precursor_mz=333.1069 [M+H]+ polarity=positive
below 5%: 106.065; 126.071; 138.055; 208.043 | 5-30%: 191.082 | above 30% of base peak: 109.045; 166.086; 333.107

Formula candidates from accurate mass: C8H19F2N6O2PS (+0.1 ppm), C11H25ClN2O3S2 (+0.3 ppm), C17H17FN2O2S (+0.4 ppm), C13H20ClF3O4 (-1.8 ppm), C10H20ClF2N4O2P (+4.7 ppm); 38 CHNOPSFCl formulas within 5 ppm
Determine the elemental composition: C17H17FN2O2S
What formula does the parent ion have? C17H18FN2O2S+
Substructure-indicative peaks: 109.045 = fluorobenzyl
Rings/DBs: 10
Report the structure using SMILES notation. CCOC(=O)c1ccc(NC(=S)NCc2ccc(F)cc2)cc1
MS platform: Orbitrap ID-X
Collision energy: NCE 20
